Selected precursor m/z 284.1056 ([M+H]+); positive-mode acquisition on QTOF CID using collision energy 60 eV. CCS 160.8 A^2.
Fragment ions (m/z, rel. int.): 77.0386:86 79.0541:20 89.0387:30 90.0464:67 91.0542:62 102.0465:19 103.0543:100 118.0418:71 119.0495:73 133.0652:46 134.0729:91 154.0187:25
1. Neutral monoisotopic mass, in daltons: 283.0975
2. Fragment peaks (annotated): 119.0495 C8H7O+, 103.0543 C8H7+, 91.0542 C7H7+, 90.0464 C7H6+, 77.0386 C6H5+
3. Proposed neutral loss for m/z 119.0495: C6H12ClNO2
4. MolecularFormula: C14H18ClNO3
5. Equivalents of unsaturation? 6
6. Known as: N-[2-(2-chloro-4-methoxyphenyl)ethyl]oxolane-3-carboxamide
7. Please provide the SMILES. COc1ccc(CCNC(=O)C2CCOC2)c(Cl)c1
